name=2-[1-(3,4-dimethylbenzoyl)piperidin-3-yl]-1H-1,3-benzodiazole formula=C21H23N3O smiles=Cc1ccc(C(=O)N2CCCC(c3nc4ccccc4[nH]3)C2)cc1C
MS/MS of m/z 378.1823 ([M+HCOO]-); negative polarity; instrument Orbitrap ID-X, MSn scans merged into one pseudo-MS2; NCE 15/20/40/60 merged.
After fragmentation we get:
strong (>30%): 130.0535 [C8H6N2-] 200.1190 [C12H14N3-] 332.1765 [C21H22N3O-]
medium (5-30%): 117.0457 [C7H5N2-] 131.0614 [C8H7N2-] 143.0613 [C9H7N2-] 156.0691 [C10H8N2-] 171.0925 [C11H11N2-]
